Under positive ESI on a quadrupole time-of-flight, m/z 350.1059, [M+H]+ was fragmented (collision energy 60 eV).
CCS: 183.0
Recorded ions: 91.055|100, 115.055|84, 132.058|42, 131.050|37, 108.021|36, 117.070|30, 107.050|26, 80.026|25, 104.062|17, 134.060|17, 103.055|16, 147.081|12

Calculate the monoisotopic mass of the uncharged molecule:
349.0984
Suggest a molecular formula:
C17H19NO5S
Unsaturation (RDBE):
9
Write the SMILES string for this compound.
COc1ccc(C2(NC(=O)c3ccc(CS(C)(=O)=O)o3)CC2)cc1
